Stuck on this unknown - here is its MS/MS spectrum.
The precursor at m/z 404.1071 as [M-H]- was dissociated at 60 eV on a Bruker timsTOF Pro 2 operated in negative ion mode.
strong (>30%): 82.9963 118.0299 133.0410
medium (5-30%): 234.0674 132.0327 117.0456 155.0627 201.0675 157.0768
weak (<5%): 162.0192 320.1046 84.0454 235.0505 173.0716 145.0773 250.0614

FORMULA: C22H19N3O3S
SMILES: O=C(Nc1ccccc1N1CCCC1=O)c1ccc(NC(=O)c2cccs2)cc1
